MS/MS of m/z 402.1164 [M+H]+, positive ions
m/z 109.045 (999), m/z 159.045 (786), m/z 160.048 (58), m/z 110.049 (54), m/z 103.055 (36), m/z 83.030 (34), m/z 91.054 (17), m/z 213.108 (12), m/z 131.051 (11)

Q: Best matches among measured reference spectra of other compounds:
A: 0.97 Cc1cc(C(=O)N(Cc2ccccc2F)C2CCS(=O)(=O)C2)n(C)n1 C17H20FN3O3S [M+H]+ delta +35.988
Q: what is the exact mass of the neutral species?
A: 401.1097
Q: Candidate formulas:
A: C21H20FNO4S (-1.5 ppm), C17H22ClFN3O3P (+5.0 ppm), C13H21F2N3O7S (+5.7 ppm); 162 CHNOPSFCl formulas within 10 ppm
Q: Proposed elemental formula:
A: C21H20FNO4S
Q: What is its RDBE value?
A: 12
Q: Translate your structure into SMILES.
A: Cc1c(C(=O)N(Cc2ccccc2F)C2CCS(=O)(=O)C2)oc2ccccc12
Q: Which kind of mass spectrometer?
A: Bruker timsTOF Pro 2
Q: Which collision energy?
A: 40 eV
Q: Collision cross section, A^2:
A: 191.1
